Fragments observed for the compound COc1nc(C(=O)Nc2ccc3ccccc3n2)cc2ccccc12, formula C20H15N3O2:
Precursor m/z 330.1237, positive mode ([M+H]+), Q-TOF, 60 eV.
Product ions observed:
89.0386:4, 103.0546:2, 114.0341:3 "C8H4N+", 115.0419:38 "C8H5N+", 128.0497:4 "C9H6N+", 131.0486:2, 143.0370:100 "C9H5NO+", 158.0602:26 "C10H8NO+"
CCS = 175.8
